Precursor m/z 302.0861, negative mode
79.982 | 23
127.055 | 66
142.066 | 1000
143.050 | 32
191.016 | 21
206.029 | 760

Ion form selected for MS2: [M-H]-
Possible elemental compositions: C16H17NO3S (+1.5 ppm), C11H20F3NOS2 (-1.5 ppm), C10H23Cl2N3OS (-1.7 ppm), C8H22ClN5OS2 (-6.8 ppm), C13H19Cl2N3O (+9.4 ppm); 45 CHNOPSFCl formulas within 10 ppm
Which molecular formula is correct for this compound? C16H17NO3S
What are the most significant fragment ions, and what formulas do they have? 206.029 C10H8NO2S-; 127.055 C10H7-
Precursor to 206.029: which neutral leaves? C6H8O
Connectivity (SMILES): O=S(=O)(NC1C=CC(CO)C1)c1cccc2ccccc12
Instrument: Bruker timsTOF Pro 2
Energy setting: 40 eV
CCS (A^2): 167.2
